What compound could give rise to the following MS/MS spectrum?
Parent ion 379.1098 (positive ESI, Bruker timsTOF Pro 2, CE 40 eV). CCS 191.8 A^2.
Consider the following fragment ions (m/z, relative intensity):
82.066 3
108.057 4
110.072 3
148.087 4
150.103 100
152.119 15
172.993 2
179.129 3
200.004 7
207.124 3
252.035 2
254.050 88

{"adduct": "[M+H]+", "formula": "C18H20Cl2N4O", "smiles": "Cn1cc(N2CCCC(N3CCc4cc(Cl)cc(Cl)c4C3)C2=O)cn1", "name": "3-(6,8-dichloro-1,2,3,4-tetrahydroisoquinolin-2-yl)-1-(1-methyl-1H-pyrazol-4-yl)piperidin-2-one"}
